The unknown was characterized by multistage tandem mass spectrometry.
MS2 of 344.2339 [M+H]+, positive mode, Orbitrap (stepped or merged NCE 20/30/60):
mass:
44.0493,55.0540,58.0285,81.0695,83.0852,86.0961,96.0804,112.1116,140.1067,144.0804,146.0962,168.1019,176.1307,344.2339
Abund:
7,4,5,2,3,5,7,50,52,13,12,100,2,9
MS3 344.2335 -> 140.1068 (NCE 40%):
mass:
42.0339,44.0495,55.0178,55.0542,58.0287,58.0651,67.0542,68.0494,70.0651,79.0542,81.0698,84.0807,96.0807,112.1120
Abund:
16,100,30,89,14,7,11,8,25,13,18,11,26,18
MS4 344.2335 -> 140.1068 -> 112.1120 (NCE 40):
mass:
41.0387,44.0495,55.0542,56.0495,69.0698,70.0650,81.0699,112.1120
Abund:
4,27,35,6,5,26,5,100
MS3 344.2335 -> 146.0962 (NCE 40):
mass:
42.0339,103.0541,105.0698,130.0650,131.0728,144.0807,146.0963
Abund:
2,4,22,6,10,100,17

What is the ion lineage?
C20H30N3O2+ -(C12H16N2O)-> C8H14NO+ -(CO)-> C7H14N+
C20H30N3O2+ -(C10H18N2O2)-> C10H12N+
Molecular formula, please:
C20H29N3O2
Structure, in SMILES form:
O=C1CCCCCCN1CC(=O)N1CCCCCC1c1ccncc1
